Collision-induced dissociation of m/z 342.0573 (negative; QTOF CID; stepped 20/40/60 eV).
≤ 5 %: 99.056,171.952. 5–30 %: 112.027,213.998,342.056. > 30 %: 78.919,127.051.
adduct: [M-H]-
formula: C12H18BrN5O2
smiles: CNC(=O)C(C)NC(=O)c1nc(NC(C)C)ncc1Br
